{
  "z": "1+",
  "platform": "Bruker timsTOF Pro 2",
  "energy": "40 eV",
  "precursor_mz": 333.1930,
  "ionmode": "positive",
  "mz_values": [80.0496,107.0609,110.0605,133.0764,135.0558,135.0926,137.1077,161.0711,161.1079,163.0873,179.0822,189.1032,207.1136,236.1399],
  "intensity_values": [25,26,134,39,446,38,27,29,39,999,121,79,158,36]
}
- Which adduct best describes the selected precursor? [M+H]+
- Composition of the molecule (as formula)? C17H24N4O3
- Determine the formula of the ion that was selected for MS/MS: C17H25N4O3+
- Exercise: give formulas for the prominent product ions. 207.1136 C11H15N2O2+; 163.0873 C9H11N2O+; 135.0558 C7H7N2O+
- Can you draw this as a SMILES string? CCn1nc2c(c1C(=O)NCc1ncc(CC)o1)CC(C)OC2C
